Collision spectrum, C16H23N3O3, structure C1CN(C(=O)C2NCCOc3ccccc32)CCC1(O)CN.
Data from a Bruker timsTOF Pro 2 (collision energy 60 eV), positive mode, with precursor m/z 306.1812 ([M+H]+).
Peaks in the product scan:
30-100%	148.076 [C9H10NO+]
5-30%	77.039 [C6H5+]; 91.055 [C7H7+]; 93.070 [C7H9+]; 96.081 [C6H10N+]; 103.055 [C8H7+]; 120.045 [C7H6NO+]; 120.081 [C8H10N+]; 121.065 [C8H9O+]; 131.050 [C9H7O+]; 133.053 [C8H7NO+]
0-5%	107.050 [C7H7O+]; 118.066 [C8H8N+]; 119.050 [C8H7O+]; 130.066 [C9H8N+]; 146.061 [C9H8NO+]
